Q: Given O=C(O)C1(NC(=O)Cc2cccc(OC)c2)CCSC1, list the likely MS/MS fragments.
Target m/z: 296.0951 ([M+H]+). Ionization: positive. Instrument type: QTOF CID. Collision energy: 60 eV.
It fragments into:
**+++ [30-100%]** 77.039 [C6H5+], 78.047 [C6H6+], 85.011 [C4H5S+], 91.054 [C7H7+], 121.065 [C8H9O+]
**++ [5-30%]** 65.039 [C5H5+], 87.026 [C4H7S+], 102.037 [C4H8NS+], 106.042 [C7H6O+]
**+ [0-5%]** 69.058 [C4H7N+], 87.006, 131.015 [C5H7O2S+]
Collision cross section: 163.3
